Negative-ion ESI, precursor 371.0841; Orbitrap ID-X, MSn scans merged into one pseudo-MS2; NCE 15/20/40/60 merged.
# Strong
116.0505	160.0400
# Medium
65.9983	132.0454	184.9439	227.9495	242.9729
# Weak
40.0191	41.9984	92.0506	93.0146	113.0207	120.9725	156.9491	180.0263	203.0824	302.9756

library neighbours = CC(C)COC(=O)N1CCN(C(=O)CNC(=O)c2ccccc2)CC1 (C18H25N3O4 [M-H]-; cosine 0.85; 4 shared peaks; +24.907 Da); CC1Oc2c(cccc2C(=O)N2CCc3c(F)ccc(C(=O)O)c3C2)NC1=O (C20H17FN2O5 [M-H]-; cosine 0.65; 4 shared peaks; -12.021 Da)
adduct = [M-H]-
candidate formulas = C19H14F2N2O4 (-2.1 ppm), C9H18ClF5N6S (-2.3 ppm), C10H13F5N8S (+2.6 ppm), C12H20O13 (+2.6 ppm), C10H21F4N2O4PS (+4.8 ppm); 72 CHNOPSFCl formulas within 5 ppm
formula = C19H14F2N2O4
diagnostic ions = 41.9984 = cyanate
smiles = O=C(CNC(=O)c1ccccc1)OCc1cc(-c2ccc(F)cc2F)on1
